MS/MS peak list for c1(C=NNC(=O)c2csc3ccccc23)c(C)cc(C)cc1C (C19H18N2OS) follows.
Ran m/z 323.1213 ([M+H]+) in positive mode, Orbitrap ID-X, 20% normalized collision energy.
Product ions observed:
strong (>30%): 323.1214 [C19H19N2OS+] 203.0274 [C10H7N2OS+] 178.0322 [C9H8NOS+] 146.0963 [C10H12N+]
medium (5-30%): 189.1022 [C11H13N2O+] 176.0166 [C9H6NOS+] 161.0055 [C9H5OS+] 135.0262 [C8H7S+] 131.0729 [C9H9N+] 81.0336
weak (<5%): 148.0216 [C8H6NS+]
